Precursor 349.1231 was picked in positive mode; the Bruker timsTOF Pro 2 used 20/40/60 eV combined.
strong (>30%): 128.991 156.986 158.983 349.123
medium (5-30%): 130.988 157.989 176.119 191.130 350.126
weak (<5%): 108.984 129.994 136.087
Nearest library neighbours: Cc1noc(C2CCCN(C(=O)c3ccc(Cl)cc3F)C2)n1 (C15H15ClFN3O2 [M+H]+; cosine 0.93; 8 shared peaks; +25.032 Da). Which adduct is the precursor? [M+H]+. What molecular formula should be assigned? C17H18ClFN4O. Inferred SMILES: O=C(c1cc(F)cc(Cl)c1)N1CCCC(c2n[nH]c(C3CC3)n2)C1.
